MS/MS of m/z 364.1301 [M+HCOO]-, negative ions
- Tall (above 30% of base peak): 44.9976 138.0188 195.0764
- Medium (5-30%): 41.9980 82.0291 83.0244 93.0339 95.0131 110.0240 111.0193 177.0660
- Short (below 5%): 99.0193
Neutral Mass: 319.1332
Candidate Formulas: C16H21ClF3N (+1.4 ppm), C11H21N5O4S (+1.5 ppm), C14H18ClN7 (+2.1 ppm), C13H22ClF4NO (-2.2 ppm), C16H18FN3O3 (-4.1 ppm); 21 CHNOPSFCl formulas within 5 ppm
Formula: C16H18FN3O3
Precursor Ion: C17H19FN3O5-
Fragments: 195.0764 C9H11N2O3-; 138.0188 C6H4NO3-; 41.9980 CNO-
Diagnostic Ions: 41.9980 = cyanate
Groups: amide; lactam; benzene ring; aryl fluoride
Smiles: O=C(NCC(=O)N1CCC1)C1CC(=O)N(c2ccc(F)cc2)C1
Instrument: Orbitrap ID-X
Collision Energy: NCE 60
